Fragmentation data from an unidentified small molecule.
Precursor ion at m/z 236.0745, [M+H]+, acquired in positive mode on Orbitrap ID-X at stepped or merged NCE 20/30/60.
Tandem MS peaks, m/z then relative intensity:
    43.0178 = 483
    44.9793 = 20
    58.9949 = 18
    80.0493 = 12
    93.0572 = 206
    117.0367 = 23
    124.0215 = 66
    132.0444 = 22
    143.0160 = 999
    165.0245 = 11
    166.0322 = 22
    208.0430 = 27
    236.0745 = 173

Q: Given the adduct [M+H]+, what is the neutral mass? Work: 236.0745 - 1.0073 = 235.0672 Da.
How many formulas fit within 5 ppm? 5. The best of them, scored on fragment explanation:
C10H7F2N5 +1.2 ppm, 65%
C12H13NO2S +2.2 ppm, 100%
C9H14FNO3S -2.6 ppm, 96%
C7H8F3N5O -3.7 ppm, 90%
C12H13NO2S accounts for the largest share of fragment intensity and is selected (+2.2 ppm, RDBE 7).
Taking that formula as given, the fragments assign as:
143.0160 C6H7O2S+, loss of C6H7N
124.0215 C6H6NS+, loss of C6H8O2
93.0572 C6H7N+, loss of C6H7O2S
43.0178 C2H3O+, loss of C10H11NOS
Name: Carboxin; Formula: C12H13NO2S; SMILES: CC1=C(C(=O)Nc2ccccc2)SCCO1
